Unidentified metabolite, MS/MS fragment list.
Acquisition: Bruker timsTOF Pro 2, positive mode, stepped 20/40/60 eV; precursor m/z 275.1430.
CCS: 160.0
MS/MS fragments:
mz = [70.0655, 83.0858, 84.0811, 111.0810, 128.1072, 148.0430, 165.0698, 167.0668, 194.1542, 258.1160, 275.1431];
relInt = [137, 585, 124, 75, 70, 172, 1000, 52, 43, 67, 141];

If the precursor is [M+H]+, then M = 275.1430 - 1.0073 = 274.1357 Da.
Mass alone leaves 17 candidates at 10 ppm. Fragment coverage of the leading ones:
C10H16F2N6O +1.3 ppm, 98%
C12H22N2O3S +2.2 ppm, 98%
C8H21F2N4O2P -4.7 ppm, 86%
C13H15FN6 +5.5 ppm, 90%
Explained-intensity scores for C12H22N2O3S and C10H16F2N6O are indistinguishable; the molecular formula is C12H22N2O3S (+2.2 ppm, RDBE 3).
Explained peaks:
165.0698 C5H13N2O2S+, loss of C7H10O
148.0430 C5H10NO2S+, loss of C7H13NO
84.0811 C5H10N+, loss of C7H13NO3S
83.0858 C6H11+, loss of C6H12N2O3S
70.0655 C4H8N+, loss of C8H15NO3S; pyrrolinium (proline/pyrrolidine immonium)
Compound: (1-cyclohexanecarbonylpyrrolidin-2-yl)methanesulfonamide. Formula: C12H22N2O3S. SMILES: NS(=O)(=O)CC1CCCN1C(=O)C1CCCCC1.
